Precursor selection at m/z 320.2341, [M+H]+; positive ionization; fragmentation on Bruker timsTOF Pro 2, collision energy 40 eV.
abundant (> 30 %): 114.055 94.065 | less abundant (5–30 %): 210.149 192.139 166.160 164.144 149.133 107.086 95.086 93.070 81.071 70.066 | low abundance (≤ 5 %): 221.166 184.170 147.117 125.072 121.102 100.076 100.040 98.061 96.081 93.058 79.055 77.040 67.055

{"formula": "C18H29N3O2", "smiles": "CC1CCC(O)C(C2CCCN2C(=O)NCc2cccn2C)C1"}
